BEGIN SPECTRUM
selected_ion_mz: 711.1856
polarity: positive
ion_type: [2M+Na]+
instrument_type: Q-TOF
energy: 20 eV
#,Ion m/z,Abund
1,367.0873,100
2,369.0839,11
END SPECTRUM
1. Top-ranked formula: C13H20N4O3S2
2. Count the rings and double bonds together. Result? 6
